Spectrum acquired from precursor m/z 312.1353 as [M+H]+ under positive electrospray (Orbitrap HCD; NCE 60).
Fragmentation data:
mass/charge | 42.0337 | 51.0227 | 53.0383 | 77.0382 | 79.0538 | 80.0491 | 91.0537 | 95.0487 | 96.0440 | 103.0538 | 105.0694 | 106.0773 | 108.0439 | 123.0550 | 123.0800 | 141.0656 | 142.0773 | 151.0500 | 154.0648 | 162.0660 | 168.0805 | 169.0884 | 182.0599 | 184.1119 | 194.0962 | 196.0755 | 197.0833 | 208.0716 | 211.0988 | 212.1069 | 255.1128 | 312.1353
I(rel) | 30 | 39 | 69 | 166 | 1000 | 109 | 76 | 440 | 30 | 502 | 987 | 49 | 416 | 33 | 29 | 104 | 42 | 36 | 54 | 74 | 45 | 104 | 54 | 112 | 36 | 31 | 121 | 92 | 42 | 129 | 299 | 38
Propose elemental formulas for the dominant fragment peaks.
255.1128 C15H15N2O2+, 108.0439 C6H6NO+, 105.0694 C8H9+, 103.0538 C8H7+, 79.0538 C6H7+
Which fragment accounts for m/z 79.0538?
C6H7+
Structurally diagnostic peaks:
77.0382 = phenyl
From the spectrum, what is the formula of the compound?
C17H17N3O3
Structure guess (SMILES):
Cc1ccc(C)c(Oc2ccc(CN3C(=O)CNC3=O)cn2)c1
